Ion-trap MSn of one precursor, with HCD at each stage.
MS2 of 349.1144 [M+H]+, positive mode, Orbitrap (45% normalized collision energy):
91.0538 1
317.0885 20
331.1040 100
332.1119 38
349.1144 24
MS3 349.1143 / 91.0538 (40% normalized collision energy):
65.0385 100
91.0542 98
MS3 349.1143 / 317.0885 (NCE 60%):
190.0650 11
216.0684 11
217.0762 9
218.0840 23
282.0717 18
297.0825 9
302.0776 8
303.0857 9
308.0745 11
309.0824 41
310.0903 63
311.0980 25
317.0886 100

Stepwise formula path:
C21H15F2N2O+, minus C14H8F2N2O gives C7H7+
C21H15F2N2O+, minus CH4O gives C20H11F2N2+
1. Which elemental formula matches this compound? C21H14F2N2O
2. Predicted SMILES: c1cc2c(-c3ccc(F)cc3F)ccnc2c(-c2ccccc2C)[n+]1[O-]
3. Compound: p38 MAPK-IN-1
